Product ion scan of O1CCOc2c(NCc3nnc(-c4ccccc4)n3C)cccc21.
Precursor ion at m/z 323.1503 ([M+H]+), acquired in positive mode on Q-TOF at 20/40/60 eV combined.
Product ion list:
77.039,11 "C6H5+"
104.051,3 "C7H6N+"
108.046,3 "C6H6NO+"
109.029,4 "C6H5O2+"
118.066,23 "C8H8N+"
119.063,9
133.077,3
136.040,10 "C7H6NO2+"
160.088,100 "C9H10N3+"
164.072,38 "C9H10NO2+"
172.088,29 "C10H10N3+"
323.151,60 "C18H19N4O2+"
